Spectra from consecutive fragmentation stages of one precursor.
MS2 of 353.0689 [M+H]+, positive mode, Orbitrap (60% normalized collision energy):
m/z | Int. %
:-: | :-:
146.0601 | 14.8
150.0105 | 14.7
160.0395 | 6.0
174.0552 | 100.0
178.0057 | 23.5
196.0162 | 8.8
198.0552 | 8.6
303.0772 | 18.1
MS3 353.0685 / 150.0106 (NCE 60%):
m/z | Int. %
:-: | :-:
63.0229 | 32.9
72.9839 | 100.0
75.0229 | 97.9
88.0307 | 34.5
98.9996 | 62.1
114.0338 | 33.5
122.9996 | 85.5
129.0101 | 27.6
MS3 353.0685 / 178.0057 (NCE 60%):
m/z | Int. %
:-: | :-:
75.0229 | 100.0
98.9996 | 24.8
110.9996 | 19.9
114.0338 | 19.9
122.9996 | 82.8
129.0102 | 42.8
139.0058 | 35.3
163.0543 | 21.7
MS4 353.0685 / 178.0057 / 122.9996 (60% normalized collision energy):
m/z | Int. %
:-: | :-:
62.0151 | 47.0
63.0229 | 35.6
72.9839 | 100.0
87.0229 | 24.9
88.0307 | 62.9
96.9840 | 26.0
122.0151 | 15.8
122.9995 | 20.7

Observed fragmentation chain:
C19H14ClN2O3+, minus C11H9NO3 gives C8H5ClN+
C19H14ClN2O3+, minus C10H9NO2 gives C9H5ClNO+, minus C2HNO gives C7H4Cl+
1. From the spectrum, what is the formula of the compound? C19H13ClN2O3
2. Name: Antifungal agent 1
3. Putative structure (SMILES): C1(=O)C=C(Nc2ccc(Cl)cc2)C(=O)c2c1n(C)c1ccc(O)cc21
